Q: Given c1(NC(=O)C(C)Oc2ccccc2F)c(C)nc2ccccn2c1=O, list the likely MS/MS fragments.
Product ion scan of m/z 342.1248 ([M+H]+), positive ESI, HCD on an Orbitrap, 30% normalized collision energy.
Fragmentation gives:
Mz 139.0553 Int 31 [C8H8FO+], Mz 146.0712 Int 11 [C8H8N3+], Mz 174.0663 Int 22 [C9H8N3O+], Mz 175.0740 Int 34 [C9H9N3O+], Mz 176.0819 Int 37 [C9H10N3O+], Mz 186.0661 Int 11 [C10H8N3O+], Mz 186.1027 Int 12 [C11H12N3+], Mz 202.0614 Int 14 [C10H8N3O2+], Mz 202.0974 Int 66 [C11H12N3O+], Mz 203.1053 Int 43 [C11H13N3O+], Mz 212.0819 Int 27 [C12H10N3O+], Mz 213.0898 Int 15, Mz 216.0769 Int 79 [C11H10N3O2+], Mz 230.0926 Int 51 [C12H12N3O2+], Mz 231.1004 Int 76, Mz 342.1248 Int 100 [C18H17FN3O3+]
